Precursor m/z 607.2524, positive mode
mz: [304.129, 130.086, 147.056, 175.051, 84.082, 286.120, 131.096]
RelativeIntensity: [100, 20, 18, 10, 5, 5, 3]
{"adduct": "[2M+H]+", "neutral_mass": "303.1219", "formula": "C15H17N3O4", "fragments": "304.129 C15H18N3O4+; 286.120 C15H16N3O3+; 175.051 C9H7N2O2+; 147.056 C8H7N2O+; 130.086 C6H12NO2+; 84.082 C5H10N+", "smiles": "C(C(=O)N1CCCC(C(=O)O)C1)n1c(=O)[nH]c2ccccc21", "instrument": "Bruker timsTOF Pro 2", "collision_energy": "stepped 20/40/60 eV", "ccs": "218.2"}
